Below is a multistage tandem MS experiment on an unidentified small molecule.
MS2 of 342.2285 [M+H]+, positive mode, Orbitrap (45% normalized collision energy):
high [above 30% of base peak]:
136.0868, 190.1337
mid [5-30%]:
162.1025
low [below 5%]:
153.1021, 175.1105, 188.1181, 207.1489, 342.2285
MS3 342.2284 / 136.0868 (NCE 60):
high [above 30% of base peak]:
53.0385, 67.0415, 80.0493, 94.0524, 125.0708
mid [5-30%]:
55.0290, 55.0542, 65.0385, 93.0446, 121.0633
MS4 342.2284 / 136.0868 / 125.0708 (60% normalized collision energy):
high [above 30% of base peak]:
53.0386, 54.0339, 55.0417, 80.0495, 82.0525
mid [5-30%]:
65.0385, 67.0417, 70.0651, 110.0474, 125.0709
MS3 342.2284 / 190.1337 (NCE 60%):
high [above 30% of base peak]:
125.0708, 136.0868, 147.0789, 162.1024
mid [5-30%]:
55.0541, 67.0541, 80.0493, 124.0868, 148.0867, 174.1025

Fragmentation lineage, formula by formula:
C19H28N5O+, minus C12H18N2O gives C7H10N3+
C19H28N5O+, minus C8H12N2O gives C11H16N3+
1. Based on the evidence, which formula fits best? C19H27N5O
2. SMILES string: CCc1cnc(N2CCC(COc3ccc(C(C)(C)C)nn3)C2)nc1
